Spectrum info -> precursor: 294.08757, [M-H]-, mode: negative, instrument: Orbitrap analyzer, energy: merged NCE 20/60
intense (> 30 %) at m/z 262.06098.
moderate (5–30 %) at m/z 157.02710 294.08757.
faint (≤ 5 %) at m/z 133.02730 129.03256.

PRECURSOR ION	C16H12N3O3-
FORMULA	C16H13N3O3
GROUPS	ketone, methoxy, carbamate, benzene ring, imidazole
SMILES	COC(=O)Nc1nc2ccc(C(=O)c3ccccc3)cc2[nH]1
NAME	mebendazole
